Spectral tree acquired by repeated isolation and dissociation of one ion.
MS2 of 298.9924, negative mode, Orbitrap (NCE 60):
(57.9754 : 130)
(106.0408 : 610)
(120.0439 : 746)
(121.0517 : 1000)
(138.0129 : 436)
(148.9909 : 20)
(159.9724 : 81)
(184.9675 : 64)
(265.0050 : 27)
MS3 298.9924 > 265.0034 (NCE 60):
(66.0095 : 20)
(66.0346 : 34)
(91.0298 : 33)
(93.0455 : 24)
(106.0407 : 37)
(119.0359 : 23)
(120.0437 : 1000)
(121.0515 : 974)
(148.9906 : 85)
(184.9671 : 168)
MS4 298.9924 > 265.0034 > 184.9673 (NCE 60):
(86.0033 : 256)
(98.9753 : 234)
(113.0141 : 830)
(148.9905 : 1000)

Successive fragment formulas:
C11H9Cl2N4S- -(H2S)-> C11H7Cl2N4- -(C4H4N2)-> C7H3Cl2N2-
Adduct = [M-H]-
Formula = C11H10Cl2N4S
Smiles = Cc1cc2n(n1)SC(Nc1cc(Cl)ccc1Cl)N2
